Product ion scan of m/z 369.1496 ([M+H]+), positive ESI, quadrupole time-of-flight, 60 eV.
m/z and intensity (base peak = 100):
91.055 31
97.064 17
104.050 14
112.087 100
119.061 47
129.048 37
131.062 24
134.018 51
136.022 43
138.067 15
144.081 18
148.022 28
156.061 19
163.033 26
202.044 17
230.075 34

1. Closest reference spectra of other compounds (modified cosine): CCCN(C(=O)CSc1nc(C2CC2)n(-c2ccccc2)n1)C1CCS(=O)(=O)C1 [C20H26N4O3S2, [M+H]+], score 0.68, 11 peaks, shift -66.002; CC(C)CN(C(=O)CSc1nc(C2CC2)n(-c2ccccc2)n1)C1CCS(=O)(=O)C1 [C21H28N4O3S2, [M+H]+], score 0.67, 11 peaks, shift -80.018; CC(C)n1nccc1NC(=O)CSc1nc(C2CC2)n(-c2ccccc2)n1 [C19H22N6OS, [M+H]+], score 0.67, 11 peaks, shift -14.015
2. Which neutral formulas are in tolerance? C18H20N6OS (+1.1 ppm), C19H22F2O5 (-3.3 ppm), C23H19F3O (+9.6 ppm); 97 CHNOPSFCl formulas within 10 ppm
3. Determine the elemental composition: C18H20N6OS
4. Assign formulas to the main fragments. 230.075 C12H12N3S+; 202.044 C10H8N3S+; 138.067 C6H8N3O+; 112.087 C5H10N3+
5. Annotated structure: c1(NC(=O)CSc2nc(C3CC3)n(-c3ccccc3)n2)cc(C)nn1C
